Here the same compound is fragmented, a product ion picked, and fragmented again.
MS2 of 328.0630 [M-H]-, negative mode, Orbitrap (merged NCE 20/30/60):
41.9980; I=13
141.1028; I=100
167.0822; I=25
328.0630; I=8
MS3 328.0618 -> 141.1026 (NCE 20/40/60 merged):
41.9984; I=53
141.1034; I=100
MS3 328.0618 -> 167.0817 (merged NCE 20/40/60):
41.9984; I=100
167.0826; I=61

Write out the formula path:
C14H16Cl2N3O2- -(C7H3Cl2NO)-> C7H13N2O-
C14H16Cl2N3O2- -(C6H5Cl2N)-> C8H11N2O2-
Which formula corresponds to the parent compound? C14H17Cl2N3O2
Compound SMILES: O=C(NNC(=O)C1CCCCC1)Nc1ccc(Cl)c(Cl)c1
